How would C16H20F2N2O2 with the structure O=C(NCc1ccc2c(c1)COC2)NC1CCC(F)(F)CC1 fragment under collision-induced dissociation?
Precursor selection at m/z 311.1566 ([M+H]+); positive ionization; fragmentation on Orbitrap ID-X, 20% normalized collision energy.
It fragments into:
99.0604 : 8 (C6H8F+) / 105.0700 : 4 (C8H9+) / 116.0870 : 98 (C6H11FN+) / 133.0649 : 36 (C9H9O+) / 136.0934 : 2 (C6H12F2N+) / 171.0931 : 6 (C8H12FN2O+) / 191.0994 : 3 (C8H13F2N2O+) / 291.1507 : 100 (C16H20FN2O2+)
311.1570 : 51 (C16H21F2N2O2+)
